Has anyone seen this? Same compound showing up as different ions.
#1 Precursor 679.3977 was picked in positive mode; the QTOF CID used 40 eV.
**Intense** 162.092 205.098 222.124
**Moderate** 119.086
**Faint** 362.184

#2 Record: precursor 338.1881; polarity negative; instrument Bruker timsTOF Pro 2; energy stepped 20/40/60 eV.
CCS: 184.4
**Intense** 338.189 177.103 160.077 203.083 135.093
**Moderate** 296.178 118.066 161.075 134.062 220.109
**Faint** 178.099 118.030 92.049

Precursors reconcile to 339.1952 from 679.3977 as [2M+H]+; 339.1954 from 338.1881 as [M-H]-.
Question: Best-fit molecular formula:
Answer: C20H25N3O2
Question: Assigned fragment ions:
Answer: from the [M-H]- precursor, 296.178 C18H22N3O-; 203.083 C11H11N2O2-; 177.103 C10H13N2O-; 160.077 C10H10NO-; 135.093 C8H11N2-
Question: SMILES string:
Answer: CC(=O)Nc1cccc(C(C)NC(=O)NC(C)c2ccc(C)cc2)c1
